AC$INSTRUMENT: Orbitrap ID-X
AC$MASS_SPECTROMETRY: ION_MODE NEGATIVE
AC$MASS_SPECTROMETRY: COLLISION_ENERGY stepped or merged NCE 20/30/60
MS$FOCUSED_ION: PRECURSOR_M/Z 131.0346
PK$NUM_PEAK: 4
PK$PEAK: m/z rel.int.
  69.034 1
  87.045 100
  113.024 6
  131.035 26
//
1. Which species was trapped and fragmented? [M-H]-
2. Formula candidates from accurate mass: C5H8O4 (-2.9 ppm)
3. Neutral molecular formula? C5H8O4
4. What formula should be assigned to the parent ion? C5H7O4-
5. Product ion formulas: 113.024 C5H5O3-, 87.045 C4H7O2-
6. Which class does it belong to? Lipids and lipid-like molecules > Fatty Acyls > Fatty acids and conjugates
7. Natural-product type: Fatty acids > Fatty Acids and Conjugates
8. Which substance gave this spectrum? 2-Methylsuccinic acid
9. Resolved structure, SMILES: CC(CC(=O)O)C(=O)O
10. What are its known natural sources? Aloe africana
